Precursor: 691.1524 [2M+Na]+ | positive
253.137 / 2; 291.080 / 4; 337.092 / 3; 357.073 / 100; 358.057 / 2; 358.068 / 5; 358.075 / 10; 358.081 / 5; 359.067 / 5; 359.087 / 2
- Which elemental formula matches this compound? C16H18N2O2S2
- Unsaturation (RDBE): 9
- Substructures: amide; pyrrolidine; thiophene
- Name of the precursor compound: N-[2-(thiophen-2-yl)ethyl]-1-(thiophene-2-carbonyl)pyrrolidine-2-carboxamide
- Which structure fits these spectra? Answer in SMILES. O=C(NCCc1cccs1)C1CCCN1C(=O)c1cccs1
- MS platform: Bruker timsTOF Pro 2
- Collision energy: 40 eV
- CCS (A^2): 250.1
